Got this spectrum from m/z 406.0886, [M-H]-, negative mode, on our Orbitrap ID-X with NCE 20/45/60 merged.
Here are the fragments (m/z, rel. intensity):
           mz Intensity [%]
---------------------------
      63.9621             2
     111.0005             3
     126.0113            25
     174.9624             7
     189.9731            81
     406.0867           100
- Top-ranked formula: C20H22ClNO4S
- Proposed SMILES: Cc1ccc2c(c1CCC(=O)O)CCC(NS(=O)(=O)c1ccc(Cl)cc1)C2
- State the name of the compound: terutroban
